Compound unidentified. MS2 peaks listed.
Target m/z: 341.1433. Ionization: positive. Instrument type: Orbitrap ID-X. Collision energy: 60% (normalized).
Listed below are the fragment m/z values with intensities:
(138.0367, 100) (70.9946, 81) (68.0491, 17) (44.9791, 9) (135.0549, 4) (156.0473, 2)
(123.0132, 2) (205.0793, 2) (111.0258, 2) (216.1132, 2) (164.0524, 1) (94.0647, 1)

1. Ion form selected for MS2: [M+H]+
2. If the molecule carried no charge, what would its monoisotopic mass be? 340.1358
3. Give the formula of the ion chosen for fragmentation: C18H21N4OS+
4. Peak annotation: 138.0367 C7H8NS+, 135.0549 C7H7N2O+, 68.0491 C4H6N+
5. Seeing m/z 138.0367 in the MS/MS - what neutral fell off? C11H13N3O
6. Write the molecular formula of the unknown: C18H20N4OS
7. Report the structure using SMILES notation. o1c(N2CCN(Cc3csc(C4CC4)n3)CC2)nc2ccccc12
